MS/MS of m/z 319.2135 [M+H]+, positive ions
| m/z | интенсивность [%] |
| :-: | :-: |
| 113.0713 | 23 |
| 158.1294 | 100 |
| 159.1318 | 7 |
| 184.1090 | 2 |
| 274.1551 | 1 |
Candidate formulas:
C14H27FN4O3 (-1.6 ppm), C17H26N4O2 (+2.0 ppm), C17H34OS2 (+3.5 ppm), C16H31ClN2O2 (-3.7 ppm), C15H25F3N4 (+9.7 ppm); 13 CHNOPSFCl formulas within 10 ppm
Molecular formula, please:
C17H26N4O2
Which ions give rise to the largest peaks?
158.1294 C7H16N3O+, 113.0713 C5H9N2O+
Write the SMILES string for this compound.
Cc1cccc(CCNC(=O)N2CCN(C(=O)N(C)C)CC2)c1
MS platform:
Bruker timsTOF Pro 2
Collision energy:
20 eV
CCS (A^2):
169.5
